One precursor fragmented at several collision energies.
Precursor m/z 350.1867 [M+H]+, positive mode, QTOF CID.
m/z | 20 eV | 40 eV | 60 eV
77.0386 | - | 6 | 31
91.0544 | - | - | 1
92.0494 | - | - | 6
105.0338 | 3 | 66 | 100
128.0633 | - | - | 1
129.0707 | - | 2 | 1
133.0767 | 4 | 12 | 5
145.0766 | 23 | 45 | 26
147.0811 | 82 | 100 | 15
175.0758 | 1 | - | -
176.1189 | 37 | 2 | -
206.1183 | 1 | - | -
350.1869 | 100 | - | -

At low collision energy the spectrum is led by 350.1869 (C21H24N3O2+); at high energy, 105.0338 (C7H5O+) takes over.
Fragments: 176.1189 C10H14N3+; 147.0811 C10H11O+; 145.0766 C9H9N2+; 133.0767 C8H9N2+; 105.0338 C7H5O+; 77.0386 C6H5+
Formula: C21H23N3O2
Smiles: CN(CCc1nc2ccccc2[nH]1)C(=O)C1(c2ccccc2)CCCO1
Name: N-[2-(1H-1,3-benzodiazol-2-yl)ethyl]-N-methyl-2-phenyloxolane-2-carboxamide
